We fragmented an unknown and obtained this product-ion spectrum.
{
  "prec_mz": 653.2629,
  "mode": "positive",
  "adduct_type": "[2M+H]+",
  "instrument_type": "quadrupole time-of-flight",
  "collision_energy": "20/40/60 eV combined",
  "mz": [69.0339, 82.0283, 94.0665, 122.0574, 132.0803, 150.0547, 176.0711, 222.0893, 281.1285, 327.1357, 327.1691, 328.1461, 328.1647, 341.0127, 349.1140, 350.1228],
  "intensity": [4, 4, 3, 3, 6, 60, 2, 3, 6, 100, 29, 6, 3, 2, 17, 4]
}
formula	C18H18N2O4
smiles	Cc1noc(C2CC2)c1C(=O)N1Cc2ccccc2C(C(=O)O)C1
name	2-(5-cyclopropyl-3-methyl-1,2-oxazole-4-carbonyl)-1,2,3,4-tetrahydroisoquinoline-4-carboxylic acid
